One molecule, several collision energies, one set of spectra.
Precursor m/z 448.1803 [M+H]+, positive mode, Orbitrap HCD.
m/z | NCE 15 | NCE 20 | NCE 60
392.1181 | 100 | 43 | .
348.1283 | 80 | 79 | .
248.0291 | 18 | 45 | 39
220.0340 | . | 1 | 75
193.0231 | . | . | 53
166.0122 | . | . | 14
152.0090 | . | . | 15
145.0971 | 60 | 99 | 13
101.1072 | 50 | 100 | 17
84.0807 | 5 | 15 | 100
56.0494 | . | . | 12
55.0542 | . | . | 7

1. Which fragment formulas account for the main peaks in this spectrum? 248.0291 C11H7FN3OS+, 220.0340 C10H7FN3S+, 145.0971 C6H13N2O2+, 101.1072 C5H13N2+, 84.0807 C5H10N+, 56.0494 C3H6N+
2. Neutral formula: C21H26FN5O3S
3. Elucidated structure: C(C)(C)(C)OC(=O)NC1CCN(C(c2cccc(F)c2)c2sc3ncnn3c2O)CC1
